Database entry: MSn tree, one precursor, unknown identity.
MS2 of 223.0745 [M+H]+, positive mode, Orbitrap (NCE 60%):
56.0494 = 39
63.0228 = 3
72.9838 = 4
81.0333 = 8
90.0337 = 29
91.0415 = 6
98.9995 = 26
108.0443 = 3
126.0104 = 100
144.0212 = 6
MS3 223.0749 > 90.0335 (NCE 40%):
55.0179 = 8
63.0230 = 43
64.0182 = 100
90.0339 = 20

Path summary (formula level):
C10H12ClN4+ -(C4H8ClN3)-> C6H4N+
formula: C10H11ClN4
class: Halopyridines
smiles: c1nc(Cl)ccc1CN(C)C(C)=NC#N
name: Acetamiprid
reported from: Streptomyces canus
